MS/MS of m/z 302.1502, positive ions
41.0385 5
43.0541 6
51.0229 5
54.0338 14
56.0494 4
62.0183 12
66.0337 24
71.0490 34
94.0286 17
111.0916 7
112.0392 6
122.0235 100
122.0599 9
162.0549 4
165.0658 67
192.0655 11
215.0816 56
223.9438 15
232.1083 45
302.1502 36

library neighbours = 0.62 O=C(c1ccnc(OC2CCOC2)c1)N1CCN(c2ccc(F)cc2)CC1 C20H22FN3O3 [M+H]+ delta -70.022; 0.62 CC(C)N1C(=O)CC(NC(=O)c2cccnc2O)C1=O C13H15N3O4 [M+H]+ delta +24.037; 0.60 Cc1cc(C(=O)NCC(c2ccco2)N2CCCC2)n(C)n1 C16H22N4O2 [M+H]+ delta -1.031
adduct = [M+H]+
formula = C16H19N3O3
precursor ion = C16H20N3O3+
fragments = 232.1083 C12H14N3O2+; 215.0816 C12H11N2O2+; 165.0658 C8H9N2O2+; 122.0235 C6H4NO2+; 71.0490 C4H7O+
groups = amide, pyridine
smiles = O=C(NCCn1cccc1)c1ccc(OC2CCOC2)nc1
instrument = Orbitrap ID-X, MSn scans merged into one pseudo-MS2
collision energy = NCE 20/30/40/60 merged
